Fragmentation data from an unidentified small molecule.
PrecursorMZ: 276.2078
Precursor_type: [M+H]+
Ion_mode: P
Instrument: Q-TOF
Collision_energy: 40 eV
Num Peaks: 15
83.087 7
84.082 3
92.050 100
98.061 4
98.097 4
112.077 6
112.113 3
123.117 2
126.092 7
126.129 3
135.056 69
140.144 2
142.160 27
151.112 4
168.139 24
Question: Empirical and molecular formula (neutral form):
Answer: C16H25N3O
Question: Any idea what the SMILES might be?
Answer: CC(C)(C)CC1CCCN1C(=O)NCc1ccccn1
Question: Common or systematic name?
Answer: 2-(2,2-dimethylpropyl)-N-[(pyridin-2-yl)methyl]pyrrolidine-1-carboxamide
